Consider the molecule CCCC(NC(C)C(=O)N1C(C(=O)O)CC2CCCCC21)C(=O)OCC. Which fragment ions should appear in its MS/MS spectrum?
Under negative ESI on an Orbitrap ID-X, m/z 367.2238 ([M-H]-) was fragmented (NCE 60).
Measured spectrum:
strong (>30%): 168.1024
medium (5-30%): 124.0762 43.0184 41.0028 83.0497 96.0813
weak (<5%): 55.0184 95.0371 109.0528
